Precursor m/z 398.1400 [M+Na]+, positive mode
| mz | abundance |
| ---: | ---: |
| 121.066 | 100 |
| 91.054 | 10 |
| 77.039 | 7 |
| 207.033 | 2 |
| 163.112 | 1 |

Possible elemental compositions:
C20H25NO4S (+0.9 ppm), C14H28Cl2FN3O3 (+4.3 ppm), C21H26FNS2 (+4.6 ppm), C13H26FNO10 (-8.8 ppm); 83 CHNOPSFCl formulas within 10 ppm
Composition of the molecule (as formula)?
C20H25NO4S
Precursor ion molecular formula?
C20H25NNaO4S+
Which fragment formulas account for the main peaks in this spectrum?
121.066 C8H9O+, 91.054 C7H7+, 77.039 C6H5+
Lost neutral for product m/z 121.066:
C12H16NNaO3S
Can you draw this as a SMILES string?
CCCOc1ccc(CNC(=O)c2ccccc2S(=O)(=O)CC)c(C)c1
Which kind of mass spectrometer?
Bruker timsTOF Pro 2
CE:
60 eV
Collision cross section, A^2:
253.4
